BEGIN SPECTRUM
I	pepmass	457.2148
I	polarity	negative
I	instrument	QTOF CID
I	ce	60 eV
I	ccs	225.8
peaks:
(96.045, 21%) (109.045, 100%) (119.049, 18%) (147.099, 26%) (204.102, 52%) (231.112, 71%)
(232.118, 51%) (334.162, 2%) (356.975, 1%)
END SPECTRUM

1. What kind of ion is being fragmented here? [M+HCOO]-
2. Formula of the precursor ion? C25H30FN2O5-
3. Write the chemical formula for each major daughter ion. 231.112 C13H15N2O2-; 204.102 C12H14NO2-; 119.049 C8H7O-; 109.045 C7H6F-; 96.045 C5H6NO-
4. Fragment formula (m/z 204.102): C12H14NO2-
5. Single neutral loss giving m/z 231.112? C12H15FO3
6. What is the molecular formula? C24H29FN2O3
7. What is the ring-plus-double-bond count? 11
8. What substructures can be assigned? alcohol; urea; benzene ring; piperidine; aryl fluoride
9. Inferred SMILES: O=C(NC1CCOC(c2ccccc2)C1)N1CCC(O)(Cc2ccc(F)cc2)CC1
10. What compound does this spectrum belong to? 4-[(4-fluorophenyl)methyl]-4-hydroxy-N-(2-phenyloxan-4-yl)piperidine-1-carboxamide
